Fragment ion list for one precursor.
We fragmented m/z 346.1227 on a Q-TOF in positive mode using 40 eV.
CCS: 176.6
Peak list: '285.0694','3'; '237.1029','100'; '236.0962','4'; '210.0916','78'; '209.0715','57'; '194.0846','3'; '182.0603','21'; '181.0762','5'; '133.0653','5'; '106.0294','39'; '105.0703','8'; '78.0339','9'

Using [M+H]+, the arithmetic 346.1227 - 1.0073 gives 345.1154 Da for M.
Accurate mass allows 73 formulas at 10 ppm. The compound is C17H19N3O3S (+2.1 ppm, 10 rings plus double bonds).
Working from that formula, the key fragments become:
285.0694 C15H13N2O2S+, loss of C2H7NO
237.1029 C15H13N2O+, loss of C2H7NO2S
209.0715 C13H9N2O+, loss of C4H11NO2S
181.0762 C12H9N2+, loss of C5H11NO3S
106.0294 C6H4NO+, loss of C11H16N2O2S
105.0703 C8H9+, loss of C9H11N3O3S
78.0339 C5H4N+, loss of C12H16N2O3S
Output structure CN(C)S(=O)(=O)c1ccc2c(c1)N(C(=O)c1cccnc1)CCC2, formula C17H19N3O3S.
